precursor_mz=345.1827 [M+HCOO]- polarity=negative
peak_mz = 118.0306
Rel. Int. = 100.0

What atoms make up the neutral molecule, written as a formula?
C18H24N2O2
Formula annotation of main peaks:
118.0306 C7H4NO-
Unsaturation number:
8
Structure, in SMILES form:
CC1CCC(C)(NC(=O)C(C)Oc2cccc(C#N)c2)CC1
Name:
2-(3-cyanophenoxy)-N-(1,4-dimethylcyclohexyl)propanamide
Instrument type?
Bruker timsTOF Pro 2
Which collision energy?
40 eV
CCS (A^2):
183.1
